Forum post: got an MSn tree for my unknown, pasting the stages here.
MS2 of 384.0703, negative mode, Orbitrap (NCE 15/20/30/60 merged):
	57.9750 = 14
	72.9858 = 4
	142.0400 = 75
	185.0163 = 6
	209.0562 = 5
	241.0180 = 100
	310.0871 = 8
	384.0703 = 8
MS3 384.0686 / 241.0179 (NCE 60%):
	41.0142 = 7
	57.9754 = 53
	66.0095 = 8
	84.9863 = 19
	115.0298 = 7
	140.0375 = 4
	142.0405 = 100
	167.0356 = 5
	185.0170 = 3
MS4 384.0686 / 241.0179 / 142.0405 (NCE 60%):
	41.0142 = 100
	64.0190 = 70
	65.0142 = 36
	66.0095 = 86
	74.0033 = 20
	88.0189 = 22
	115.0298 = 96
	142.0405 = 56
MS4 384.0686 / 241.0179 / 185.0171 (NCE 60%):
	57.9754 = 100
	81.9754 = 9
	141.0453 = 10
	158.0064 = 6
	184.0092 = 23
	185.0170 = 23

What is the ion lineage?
C16H14N7OS2-, minus C5H9N3S gives C11H5N4OS-, minus CN2O gives C10H5N2S-
ADDUCT: [M-H]-
FORMULA: C16H15N7OS2
SMILES: CC(C)c1nnc(NC(=O)CSc2nnc3c(n2)[nH]c2ccccc23)s1
